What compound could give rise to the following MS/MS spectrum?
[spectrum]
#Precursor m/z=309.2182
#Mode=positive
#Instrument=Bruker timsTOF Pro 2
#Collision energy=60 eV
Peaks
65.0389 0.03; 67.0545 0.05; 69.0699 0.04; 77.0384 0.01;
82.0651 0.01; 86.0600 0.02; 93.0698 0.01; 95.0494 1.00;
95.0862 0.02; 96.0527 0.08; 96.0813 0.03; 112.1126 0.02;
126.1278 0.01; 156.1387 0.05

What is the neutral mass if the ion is [M+H]+? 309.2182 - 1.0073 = 308.2109 Da.
Formula: C17H28N2O3, +3.0 ppm, RDBE 5 (one of 14 candidates at 10 ppm).
Interpreting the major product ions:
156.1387 C9H18NO+, loss of C8H11NO2
95.0494 C6H7O+, loss of C11H22N2O2
69.0699 C5H9+, loss of C12H20N2O3
67.0545 C5H7+, loss of C12H22N2O3
Bond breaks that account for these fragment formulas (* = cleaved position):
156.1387 *CN1CCC(CO)(CCC)C1
95.0494 *Cc1ccc(C)o1
This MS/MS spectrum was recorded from CCCC1(CO)CCN(CC(=O)N(C)Cc2ccc(C)o2)C1, which has the formula C17H28N2O3.
